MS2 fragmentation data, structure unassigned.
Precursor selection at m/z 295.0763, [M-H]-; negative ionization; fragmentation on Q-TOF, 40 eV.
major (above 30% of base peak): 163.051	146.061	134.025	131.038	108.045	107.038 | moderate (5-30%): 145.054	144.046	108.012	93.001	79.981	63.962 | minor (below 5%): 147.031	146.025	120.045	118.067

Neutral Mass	296.0831
Formula	C13H16N2O4S
Rdbe	7
Groups	amide, sulfonamide, benzene ring, alkyne
Smiles	C#CCOc1cccc(NC(=O)CNS(=O)(=O)CC)c1
